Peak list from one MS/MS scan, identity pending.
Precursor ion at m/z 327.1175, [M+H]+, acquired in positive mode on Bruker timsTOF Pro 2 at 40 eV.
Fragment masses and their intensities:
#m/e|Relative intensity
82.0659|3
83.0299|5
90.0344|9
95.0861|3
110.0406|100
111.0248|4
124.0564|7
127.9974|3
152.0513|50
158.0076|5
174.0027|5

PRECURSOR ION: C15H20FN2O3S+
FORMULA: C15H19FN2O3S
SMILES: CC(=O)Nc1cc(S(=O)(=O)NC2CC2C2CCC2)ccc1F
